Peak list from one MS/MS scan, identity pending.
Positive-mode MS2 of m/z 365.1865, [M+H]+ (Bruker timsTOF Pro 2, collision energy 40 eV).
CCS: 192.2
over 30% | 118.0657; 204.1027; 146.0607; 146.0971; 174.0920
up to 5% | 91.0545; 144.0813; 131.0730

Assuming [M+H]+, subtracting the adduct gives 365.1865 - 1.0073 = 364.1792 Da for the neutral.
Q: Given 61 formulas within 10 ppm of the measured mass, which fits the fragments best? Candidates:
C22H24N2O3 +1.5 ppm, 100%
C19H25FN2O4 -1.7 ppm, 100%
C16H25N6O2P +4.3 ppm, 100%
Tied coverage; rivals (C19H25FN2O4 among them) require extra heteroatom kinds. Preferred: C22H24N2O3, +1.5 ppm, RDBE 12.
Given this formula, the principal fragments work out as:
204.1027 C12H14NO2+, loss of C10H11NO
174.0920 C11H12NO+, loss of C11H13NO2
146.0971 C10H12N+, loss of C12H13NO3
146.0607 C9H8NO+, loss of C13H17NO2
118.0657 C8H8N+, loss of C14H17NO3
Answer: C22H24N2O3, c12ccccc1N(C(=O)COCC(=O)N1CCCc3ccccc31)CCC2
